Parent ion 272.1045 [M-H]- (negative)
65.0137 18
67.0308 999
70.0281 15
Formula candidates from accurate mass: C14H15N3O3 (+1.6 ppm), C10H19F3NO2P (+4.5 ppm), C9H16ClN7O (+4.7 ppm); 25 CHNOPSFCl formulas within 10 ppm
What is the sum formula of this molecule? C14H15N3O3
Which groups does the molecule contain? carboxylic acid; amide; benzene ring; pyrazole
Structure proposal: O=C(CCn1cccn1)NCc1cccc(C(=O)O)c1
Which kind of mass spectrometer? Bruker timsTOF Pro 2
Collision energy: 60 eV
Collision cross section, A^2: 163.5
